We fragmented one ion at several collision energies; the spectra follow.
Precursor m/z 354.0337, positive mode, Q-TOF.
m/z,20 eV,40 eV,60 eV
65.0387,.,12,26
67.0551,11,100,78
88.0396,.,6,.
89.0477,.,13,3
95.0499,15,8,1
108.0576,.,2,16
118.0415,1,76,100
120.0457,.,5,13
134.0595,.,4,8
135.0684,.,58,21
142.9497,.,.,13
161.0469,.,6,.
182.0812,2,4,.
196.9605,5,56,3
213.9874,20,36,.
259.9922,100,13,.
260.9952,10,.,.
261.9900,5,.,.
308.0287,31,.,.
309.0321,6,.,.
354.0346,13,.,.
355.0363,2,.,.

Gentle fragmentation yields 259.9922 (C9H11BrNO3+) as the main ion, while stronger fragmentation makes 118.0415 (C8H6O+) the main ion.
{"adduct": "[M+H]+", "formula": "C15H16BrNO4", "smiles": "O=C(NCC(Oc1ccc(Br)cc1)C(=O)O)C1CC=CC1"}
